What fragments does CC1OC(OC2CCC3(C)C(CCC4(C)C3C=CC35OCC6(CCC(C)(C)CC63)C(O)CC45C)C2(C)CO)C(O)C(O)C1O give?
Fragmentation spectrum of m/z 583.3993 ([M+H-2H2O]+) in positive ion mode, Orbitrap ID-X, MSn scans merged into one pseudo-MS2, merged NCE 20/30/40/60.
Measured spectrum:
# Dominant, >30%
57.033; 75.044; 187.148; 267.211; 361.289; 419.331
# Intermediate, 5-30%
91.054; 105.070; 107.085; 145.101; 201.164; 213.164; 227.179; 241.195; 437.341; 583.399
